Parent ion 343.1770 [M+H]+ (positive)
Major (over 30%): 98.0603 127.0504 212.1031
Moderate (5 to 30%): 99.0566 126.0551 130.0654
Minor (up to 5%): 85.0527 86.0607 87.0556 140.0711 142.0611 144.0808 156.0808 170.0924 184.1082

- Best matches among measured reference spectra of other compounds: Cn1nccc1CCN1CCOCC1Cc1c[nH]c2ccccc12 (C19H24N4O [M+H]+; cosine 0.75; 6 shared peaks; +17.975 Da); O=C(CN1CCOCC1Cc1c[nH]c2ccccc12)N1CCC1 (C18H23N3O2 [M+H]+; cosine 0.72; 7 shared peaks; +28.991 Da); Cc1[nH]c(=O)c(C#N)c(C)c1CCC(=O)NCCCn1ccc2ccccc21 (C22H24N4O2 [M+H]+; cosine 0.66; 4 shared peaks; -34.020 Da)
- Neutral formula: C18H22N4O3
- Please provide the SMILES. O=C(CN1CCOCC1Cc1c[nH]c2ccccc12)N1CCNC1=O
- Instrument: Bruker timsTOF Pro 2
- Which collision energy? 40 eV
- Collision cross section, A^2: 172.2
